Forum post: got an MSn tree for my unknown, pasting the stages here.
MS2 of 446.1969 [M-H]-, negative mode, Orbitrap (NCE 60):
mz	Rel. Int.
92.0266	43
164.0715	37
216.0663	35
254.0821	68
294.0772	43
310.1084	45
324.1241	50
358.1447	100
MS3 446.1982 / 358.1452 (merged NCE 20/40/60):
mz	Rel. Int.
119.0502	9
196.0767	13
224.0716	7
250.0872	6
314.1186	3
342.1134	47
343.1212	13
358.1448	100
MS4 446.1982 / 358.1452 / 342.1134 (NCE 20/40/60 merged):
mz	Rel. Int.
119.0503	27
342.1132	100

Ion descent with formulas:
C27H28NO5-, minus C4H8O2 gives C23H20NO3-, minus CH4 gives C22H16NO3-
formula	C27H29NO5
smiles	CCOc1ccc(C2C(C(=O)OC)=C(C)NC3=C2C(=O)CC(c2ccc(OC)cc2)C3)cc1
